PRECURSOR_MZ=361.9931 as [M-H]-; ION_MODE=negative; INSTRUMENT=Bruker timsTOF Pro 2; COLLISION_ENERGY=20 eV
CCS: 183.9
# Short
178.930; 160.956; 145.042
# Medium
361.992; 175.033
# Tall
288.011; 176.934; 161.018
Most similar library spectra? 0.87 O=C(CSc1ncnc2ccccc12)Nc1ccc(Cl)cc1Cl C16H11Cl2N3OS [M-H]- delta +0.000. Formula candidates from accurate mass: C16H11Cl2N3OS (+1.1 ppm), C14HF4N5O3 (-3.2 ppm), C21H8Cl2FN (-3.9 ppm), C7H10Cl2F2N7O2P (+6.9 ppm), C10H13F3NO4PS2 (+7.7 ppm); 136 CHNOPSFCl formulas within 10 ppm. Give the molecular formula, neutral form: C16H11Cl2N3OS. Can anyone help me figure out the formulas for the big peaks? 175.033 C9H7N2S-; 161.018 C8H5N2S-. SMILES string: c1cccc2c(SCC(=O)Nc3c(Cl)cccc3Cl)ncnc12.
